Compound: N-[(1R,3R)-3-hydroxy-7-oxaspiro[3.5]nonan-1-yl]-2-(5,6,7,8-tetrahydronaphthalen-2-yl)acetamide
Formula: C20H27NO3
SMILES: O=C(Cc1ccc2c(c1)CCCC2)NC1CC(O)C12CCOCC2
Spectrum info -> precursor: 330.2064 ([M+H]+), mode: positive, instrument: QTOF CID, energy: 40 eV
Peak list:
77.0384: 23
79.0542: 34
81.0694: 21
91.0545: 27
93.0700: 69
95.0857: 58
96.0817: 46
97.0651: 42
105.0702: 64
117.0701: 58
122.0970: 55
123.0809: 80
130.0776: 30
140.1073: 93
145.1017: 999
